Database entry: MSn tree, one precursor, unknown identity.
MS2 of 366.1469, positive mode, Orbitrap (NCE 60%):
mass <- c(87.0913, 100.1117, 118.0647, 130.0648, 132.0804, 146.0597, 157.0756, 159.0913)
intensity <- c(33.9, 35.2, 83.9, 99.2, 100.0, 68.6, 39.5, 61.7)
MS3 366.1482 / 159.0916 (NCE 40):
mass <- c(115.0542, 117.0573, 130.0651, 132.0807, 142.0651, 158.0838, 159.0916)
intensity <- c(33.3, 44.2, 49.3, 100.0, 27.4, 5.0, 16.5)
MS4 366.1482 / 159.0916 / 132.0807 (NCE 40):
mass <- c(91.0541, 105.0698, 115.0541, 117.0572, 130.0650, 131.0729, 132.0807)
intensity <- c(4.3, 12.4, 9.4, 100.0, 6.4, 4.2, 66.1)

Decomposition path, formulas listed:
C17H24N3O4S+, minus C7H13NO4S gives C10H11N2+, minus CHN gives C9H10N+
- Which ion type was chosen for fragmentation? [M+H]+
- What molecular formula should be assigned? C17H23N3O4S
- Connectivity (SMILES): CC1CCN(S(=O)(=O)NC(Cc2c[nH]c3ccccc23)C(=O)O)CC1
